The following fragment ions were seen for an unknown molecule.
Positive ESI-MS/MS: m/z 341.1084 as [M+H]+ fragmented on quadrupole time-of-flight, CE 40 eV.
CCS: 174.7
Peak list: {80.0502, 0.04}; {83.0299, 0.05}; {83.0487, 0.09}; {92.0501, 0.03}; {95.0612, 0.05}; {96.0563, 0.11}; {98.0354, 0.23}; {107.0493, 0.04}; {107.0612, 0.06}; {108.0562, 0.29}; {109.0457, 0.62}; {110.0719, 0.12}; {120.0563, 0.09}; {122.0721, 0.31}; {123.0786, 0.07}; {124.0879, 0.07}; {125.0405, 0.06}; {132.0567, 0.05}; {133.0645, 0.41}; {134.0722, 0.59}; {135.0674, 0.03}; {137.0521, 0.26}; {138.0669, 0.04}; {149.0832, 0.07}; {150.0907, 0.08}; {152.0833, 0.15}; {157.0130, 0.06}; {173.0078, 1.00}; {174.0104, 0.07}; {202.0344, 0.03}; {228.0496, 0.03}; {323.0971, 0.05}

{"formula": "C14H17FN4O3S", "smiles": "Cc1cccc(S(=O)(=O)NCC2CCC(c3ncn[nH]3)O2)c1F"}
